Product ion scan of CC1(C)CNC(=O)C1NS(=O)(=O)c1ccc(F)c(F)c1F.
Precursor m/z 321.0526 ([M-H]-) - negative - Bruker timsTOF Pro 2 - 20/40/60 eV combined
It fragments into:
[321.0531] 100; [131.0116] 85; [111.0058] 33; [301.0466] 20; [176.9828] 10; [194.9738] 10; [113.0212] 6; [129.0158] 5
[90.9998] 4; [202.0553] 2; [190.0665] 2
CCS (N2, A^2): 163.8
